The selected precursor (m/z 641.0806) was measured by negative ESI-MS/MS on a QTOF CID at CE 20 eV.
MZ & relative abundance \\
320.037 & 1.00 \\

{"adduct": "[2M-H]-", "formula": "C12H16ClNO5S", "precursor_ion": "C24H31Cl2N2O10S2-", "fragments": "320.037 C12H15ClNO5S-"}
